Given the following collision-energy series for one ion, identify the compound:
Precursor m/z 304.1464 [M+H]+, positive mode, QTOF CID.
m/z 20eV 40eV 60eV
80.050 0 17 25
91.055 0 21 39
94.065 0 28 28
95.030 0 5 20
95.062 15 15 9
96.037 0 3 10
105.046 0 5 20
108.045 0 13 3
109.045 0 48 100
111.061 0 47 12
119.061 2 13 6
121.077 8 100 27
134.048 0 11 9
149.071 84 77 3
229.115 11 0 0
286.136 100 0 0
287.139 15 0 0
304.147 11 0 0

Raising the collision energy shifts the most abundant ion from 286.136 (C16H17FN3O+) to 109.045 (C7H6F+).
- Identify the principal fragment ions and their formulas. 286.136 C16H17FN3O+; 149.071 C8H9N2O+; 121.077 C7H9N2+; 119.061 C7H7N2+; 111.061 C7H8F+; 109.045 C7H6F+; 95.030 C6H4F+; 94.065 C6H8N+
- What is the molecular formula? C16H18FN3O2
- Proposed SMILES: Cn1cc(C2CC2C(=O)NCc2ccc(CO)c(F)c2)cn1
